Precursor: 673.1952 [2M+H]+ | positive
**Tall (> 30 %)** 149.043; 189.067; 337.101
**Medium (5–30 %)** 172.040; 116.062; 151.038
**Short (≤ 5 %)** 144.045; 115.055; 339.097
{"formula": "C19H16N2O2S", "groups": "amide, thioether, benzene ring, pyridine", "smiles": "c12ccccc1C(NC(=O)c1cc3ccccc3c(=O)[nH]1)CCS2", "instrument": "Bruker timsTOF Pro 2", "collision_energy": "stepped 20/40/60 eV", "ccs": "273.7"}
